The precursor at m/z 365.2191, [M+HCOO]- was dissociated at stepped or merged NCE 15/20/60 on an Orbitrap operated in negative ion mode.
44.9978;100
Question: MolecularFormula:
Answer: C17H28N4O2
Question: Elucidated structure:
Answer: CC(O)c1cn(C2CN(C(=O)CCCC3CCCCC3)C2)nn1
